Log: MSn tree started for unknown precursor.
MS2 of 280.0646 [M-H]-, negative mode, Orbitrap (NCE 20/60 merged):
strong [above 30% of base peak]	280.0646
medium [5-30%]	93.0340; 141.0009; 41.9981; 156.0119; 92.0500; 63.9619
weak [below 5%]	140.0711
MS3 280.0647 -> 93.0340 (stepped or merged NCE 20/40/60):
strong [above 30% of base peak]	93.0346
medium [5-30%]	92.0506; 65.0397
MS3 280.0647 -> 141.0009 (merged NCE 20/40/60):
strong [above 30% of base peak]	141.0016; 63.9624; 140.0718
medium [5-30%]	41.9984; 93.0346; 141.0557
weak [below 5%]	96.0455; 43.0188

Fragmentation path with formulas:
C13H14NO4S- -(C7H9NO3S)-> C6H5O-
C13H14NO4S- -(C7H9NO2)-> C6H5O2S-
FORMULA	C13H15NO4S
SMILES	O=C(NS(=O)(=O)c1ccccc1)C1CC2CCC1O2
